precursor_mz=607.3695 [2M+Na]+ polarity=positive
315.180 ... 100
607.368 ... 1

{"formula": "C15H24N4O2", "fragments": "315.180 C15H24N4NaO2+", "instrument": "Bruker timsTOF Pro 2", "collision_energy": "20 eV", "ccs": "244.8"}
